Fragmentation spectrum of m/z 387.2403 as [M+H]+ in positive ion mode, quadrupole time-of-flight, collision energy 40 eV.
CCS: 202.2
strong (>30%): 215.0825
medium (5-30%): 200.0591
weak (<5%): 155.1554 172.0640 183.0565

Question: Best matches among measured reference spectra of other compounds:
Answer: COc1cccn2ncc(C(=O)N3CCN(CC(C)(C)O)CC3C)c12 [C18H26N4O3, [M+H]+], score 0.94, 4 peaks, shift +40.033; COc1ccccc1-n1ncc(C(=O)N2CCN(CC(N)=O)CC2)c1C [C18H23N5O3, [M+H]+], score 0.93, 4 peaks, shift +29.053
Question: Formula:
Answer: C21H30N4O3
Question: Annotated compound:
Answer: 1-{4-[1-(2-methoxyphenyl)-5-methyl-1H-pyrazole-4-carbonyl]-3-methylpiperazin-1-yl}-2-methylpropan-2-ol
Question: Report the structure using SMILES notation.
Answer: COc1ccccc1-n1ncc(C(=O)N2CCN(CC(C)(C)O)CC2C)c1C
